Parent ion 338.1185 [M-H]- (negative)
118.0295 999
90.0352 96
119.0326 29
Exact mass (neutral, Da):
339.1253
Give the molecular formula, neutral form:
C15H21N3O4S
Product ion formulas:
118.0295 C7H4NO-, 90.0352 C6H4N-
What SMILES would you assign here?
CNS(=O)(=O)C1CCN(CC(O)COc2ccccc2C#N)C1
Instrument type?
Bruker timsTOF Pro 2
Energy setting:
60 eV
CCS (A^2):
175.9
